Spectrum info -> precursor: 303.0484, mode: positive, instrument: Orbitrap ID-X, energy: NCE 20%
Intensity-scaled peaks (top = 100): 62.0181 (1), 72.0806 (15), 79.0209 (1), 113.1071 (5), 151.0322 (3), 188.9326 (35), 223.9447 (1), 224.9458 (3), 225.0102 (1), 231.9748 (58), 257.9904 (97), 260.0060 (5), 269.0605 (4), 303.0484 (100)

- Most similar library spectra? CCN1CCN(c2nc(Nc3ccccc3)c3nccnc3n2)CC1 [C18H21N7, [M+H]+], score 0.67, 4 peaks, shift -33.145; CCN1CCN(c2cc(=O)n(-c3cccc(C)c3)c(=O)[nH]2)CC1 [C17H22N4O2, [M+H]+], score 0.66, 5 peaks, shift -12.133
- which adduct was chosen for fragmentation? [M+H]+
- Candidate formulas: C13H16Cl2N2S (0.0 ppm), C11H18Cl2FO2P (+1.9 ppm), C9H17ClFN2O2PS (-3.2 ppm), C11H14F4OS2 (-3.6 ppm); 35 CHNOPSFCl formulas within 5 ppm
- Elemental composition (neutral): C13H16Cl2N2S
- Major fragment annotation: 260.0060 C11H12Cl2NS+; 257.9904 C11H10Cl2NS+; 231.9748 C9H8Cl2NS+; 188.9326 C7H3Cl2S+; 113.1071 C6H13N2+; 72.0806 C4H10N+
- Identify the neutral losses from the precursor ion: C2H7N (dimethylamine or ethylamine) to 257.9904
- Hydrogen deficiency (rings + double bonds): 6
- What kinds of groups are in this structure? tertiary amine, benzene ring, piperazine, aryl chloride
- What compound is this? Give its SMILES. CCN1CCN(C(=S)c2ccc(Cl)c(Cl)c2)CC1
